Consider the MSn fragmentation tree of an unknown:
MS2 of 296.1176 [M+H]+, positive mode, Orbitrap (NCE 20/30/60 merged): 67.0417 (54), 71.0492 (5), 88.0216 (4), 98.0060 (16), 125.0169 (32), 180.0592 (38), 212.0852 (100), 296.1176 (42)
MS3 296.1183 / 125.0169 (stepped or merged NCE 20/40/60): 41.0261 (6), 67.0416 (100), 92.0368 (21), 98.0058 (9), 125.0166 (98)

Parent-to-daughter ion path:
C12H18N5O2S+, minus C7H13N3O2 gives C5H5N2S+
1. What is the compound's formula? C12H17N5O2S
2. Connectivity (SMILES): c1(CC)nsc(N2CC(OC)CC2c2nnc(C)o2)n1
